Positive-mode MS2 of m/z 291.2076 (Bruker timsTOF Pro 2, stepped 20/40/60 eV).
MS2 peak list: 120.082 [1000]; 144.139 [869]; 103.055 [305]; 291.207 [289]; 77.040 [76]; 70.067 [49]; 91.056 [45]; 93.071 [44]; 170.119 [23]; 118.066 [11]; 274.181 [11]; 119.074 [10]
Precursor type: [M+H]+
Candidate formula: C17H26N2O2
Identify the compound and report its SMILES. C(c1ccccc1)C(N)C(=O)N1CCC(OCC(C)C)C1
